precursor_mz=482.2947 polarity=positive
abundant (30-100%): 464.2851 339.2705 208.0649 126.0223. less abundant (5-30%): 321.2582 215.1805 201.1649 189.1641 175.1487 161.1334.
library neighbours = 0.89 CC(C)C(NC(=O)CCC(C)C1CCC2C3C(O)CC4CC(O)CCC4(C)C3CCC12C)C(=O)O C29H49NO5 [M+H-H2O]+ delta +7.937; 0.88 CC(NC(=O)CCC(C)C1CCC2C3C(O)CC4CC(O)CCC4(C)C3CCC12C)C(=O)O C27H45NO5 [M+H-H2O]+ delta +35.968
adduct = [M+H-H2O]+
neutral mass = 499.2968
candidate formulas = C27H41N5O2S (-0.2 ppm), C26H45NO6S (+2.5 ppm), C17H42N9O6P (-3.2 ppm), C24H40ClF2N7 (-4.4 ppm); 53 CHNOPSFCl formulas within 5 ppm
formula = C26H45NO6S
fragments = 464.2851 C26H42NO4S+, 321.2582 C24H33+, 215.1805 C16H23+, 208.0649 C7H14NO4S+, 201.1649 C15H21+, 175.1487 C13H19+, 161.1334 C12H17+, 126.0223 C2H8NO3S+
neutral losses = H2O (water) to 464.2851
class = Bile acids, alcohols and derivatives
np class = Terpenoids > Steroids > Cholane steroids
smiles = CC(CCC(=O)NCCS(=O)(=O)O)C1CCC2C3C(O)CC4CC(O)CCC4(C)C3CCC12C
instrument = Orbitrap ID-X
collision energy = NCE 20%
